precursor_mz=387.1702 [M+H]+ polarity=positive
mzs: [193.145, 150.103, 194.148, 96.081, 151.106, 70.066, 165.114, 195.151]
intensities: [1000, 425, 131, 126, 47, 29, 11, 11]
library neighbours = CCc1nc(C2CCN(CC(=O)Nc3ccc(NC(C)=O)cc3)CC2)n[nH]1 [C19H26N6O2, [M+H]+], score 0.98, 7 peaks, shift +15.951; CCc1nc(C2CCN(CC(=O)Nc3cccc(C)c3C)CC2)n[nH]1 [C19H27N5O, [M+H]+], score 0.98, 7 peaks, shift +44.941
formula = C19H23ClN6O
fragments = 193.145 C10H17N4+, 150.103 C8H12N3+, 96.081 C6H10N+
smiles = CCc1nc(C2CCN(CCc3nc(-c4ccc(Cl)cc4)no3)CC2)n[nH]1
name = 1-{2-[3-(4-chlorophenyl)-1,2,4-oxadiazol-5-yl]ethyl}-4-(5-ethyl-1H-1,2,4-triazol-3-yl)piperidine
instrument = Bruker timsTOF Pro 2
collision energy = 40 eV
ccs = 190.5
